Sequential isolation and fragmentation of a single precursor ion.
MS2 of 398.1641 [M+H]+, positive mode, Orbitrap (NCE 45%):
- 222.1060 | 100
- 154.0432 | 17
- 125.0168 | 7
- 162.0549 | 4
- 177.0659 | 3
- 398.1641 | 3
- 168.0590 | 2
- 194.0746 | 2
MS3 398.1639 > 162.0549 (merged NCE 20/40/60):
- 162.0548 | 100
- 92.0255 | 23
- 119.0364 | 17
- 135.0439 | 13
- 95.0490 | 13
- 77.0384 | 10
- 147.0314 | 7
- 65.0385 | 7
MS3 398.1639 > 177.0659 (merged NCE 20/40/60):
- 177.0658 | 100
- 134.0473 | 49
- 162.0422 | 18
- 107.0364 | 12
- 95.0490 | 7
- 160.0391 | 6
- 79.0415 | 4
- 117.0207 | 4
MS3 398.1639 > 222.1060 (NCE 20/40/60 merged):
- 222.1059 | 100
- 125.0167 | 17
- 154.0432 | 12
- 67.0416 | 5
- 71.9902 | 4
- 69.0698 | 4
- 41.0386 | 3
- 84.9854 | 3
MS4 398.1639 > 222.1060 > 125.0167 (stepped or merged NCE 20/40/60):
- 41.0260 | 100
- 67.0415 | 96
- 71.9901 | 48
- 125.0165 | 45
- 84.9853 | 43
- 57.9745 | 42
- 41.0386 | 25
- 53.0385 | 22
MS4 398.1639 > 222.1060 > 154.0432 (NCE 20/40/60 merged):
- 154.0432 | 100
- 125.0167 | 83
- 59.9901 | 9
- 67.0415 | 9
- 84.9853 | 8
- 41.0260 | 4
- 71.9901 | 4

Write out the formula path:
C20H24N5O2S+ -(C11H15N3S)-> C9H9N2O2+
C20H24N5O2S+ -(C9H8N2O2)-> C11H16N3S+ -(C6H11N)-> C5H5N2S+
C20H24N5O2S+ -(C9H8N2O2)-> C11H16N3S+ -(C5H8)-> C6H8N3S+
Best-fit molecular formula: C20H23N5O2S
Enter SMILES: c1(N2CCC(Cn3cnc4cc(OC)ccc4c3=O)CC2)nnc(C2CC2)s1
